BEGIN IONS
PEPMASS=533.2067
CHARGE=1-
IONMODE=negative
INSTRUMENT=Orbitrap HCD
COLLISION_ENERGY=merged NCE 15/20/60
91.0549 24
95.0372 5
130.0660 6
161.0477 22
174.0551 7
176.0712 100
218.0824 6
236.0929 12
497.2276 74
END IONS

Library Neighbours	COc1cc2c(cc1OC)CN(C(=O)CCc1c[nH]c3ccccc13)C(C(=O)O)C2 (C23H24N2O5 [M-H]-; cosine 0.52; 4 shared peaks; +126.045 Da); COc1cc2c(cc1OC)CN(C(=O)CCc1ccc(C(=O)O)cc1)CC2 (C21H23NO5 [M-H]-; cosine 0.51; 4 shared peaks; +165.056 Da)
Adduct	[M+Cl]-
Neutral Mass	498.2366
Formula	C27H34N2O7
Rdbe	12
Class	Amino acids, peptides, and analogues
Groups	carboxylic acid, ester, amide, methoxy, secondary amine, benzene ring
Smiles	CCOC(=O)C(CCc1ccccc1)NC(C)C(=O)N1Cc2cc(OC)c(OC)cc2CC1C(=O)O
Name	Moexipril
